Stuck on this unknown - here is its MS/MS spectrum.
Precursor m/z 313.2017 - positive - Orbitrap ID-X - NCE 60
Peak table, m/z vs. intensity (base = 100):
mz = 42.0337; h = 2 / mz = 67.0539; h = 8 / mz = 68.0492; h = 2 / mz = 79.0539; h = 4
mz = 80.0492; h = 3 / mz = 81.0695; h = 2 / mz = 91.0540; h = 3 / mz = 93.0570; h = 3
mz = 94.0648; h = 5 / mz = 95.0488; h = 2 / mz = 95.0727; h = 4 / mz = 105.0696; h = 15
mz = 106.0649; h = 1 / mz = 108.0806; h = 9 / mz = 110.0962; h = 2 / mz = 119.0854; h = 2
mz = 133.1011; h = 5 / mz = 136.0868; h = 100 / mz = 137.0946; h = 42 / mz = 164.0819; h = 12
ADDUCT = [M+H]+
FORMULA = C18H24N4O
SMILES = CCc1ccc(CCNC(=O)C2CCCc3nnn(C)c32)cc1
